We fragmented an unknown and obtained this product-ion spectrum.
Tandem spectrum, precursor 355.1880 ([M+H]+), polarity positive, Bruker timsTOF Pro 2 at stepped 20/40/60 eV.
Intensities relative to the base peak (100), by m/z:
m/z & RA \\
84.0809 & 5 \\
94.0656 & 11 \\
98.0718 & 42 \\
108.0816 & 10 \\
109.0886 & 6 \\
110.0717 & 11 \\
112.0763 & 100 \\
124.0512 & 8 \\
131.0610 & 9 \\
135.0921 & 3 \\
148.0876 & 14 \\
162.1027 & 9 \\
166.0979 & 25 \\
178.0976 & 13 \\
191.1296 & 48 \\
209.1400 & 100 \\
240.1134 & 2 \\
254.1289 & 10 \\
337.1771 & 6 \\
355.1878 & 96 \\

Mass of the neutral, [M+H]+ basis: 355.1880 - 1.0073 = 354.1807 Da
51 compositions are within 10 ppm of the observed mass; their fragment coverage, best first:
C18H22N6O2 +0.8 ppm, 100%
C17H26N2O6 +4.6 ppm, 100%
C15H23FN6O3 -2.4 ppm, 97%
C16H27N4O3P -3.8 ppm, 97%
Fragment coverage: C18H22N6O2 equals C17H26N2O6. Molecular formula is C18H22N6O2 (+0.8 ppm, RDBE 11).
Identify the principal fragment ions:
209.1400 C10H17N4O+, loss of C8H6N2O
191.1296 C10H15N4+, loss of C8H8N2O2
166.0979 C8H12N3O+, loss of C10H11N3O
112.0763 C6H10NO+, loss of C12H13N5O
98.0718 C4H8N3+, loss of C14H15N3O2
Fragmentation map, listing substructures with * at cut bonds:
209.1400 *CN1CCCC(O)(Cc2nncn2C)C1
191.1296 *CN1CCCC(*)(Cc2nncn2C)C1
98.0718 *Cc1nncn1C
Result: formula C18H22N6O2, SMILES Cn1cnnc1CC1(O)CCCN(Cc2nc(-c3ccccc3)no2)C1
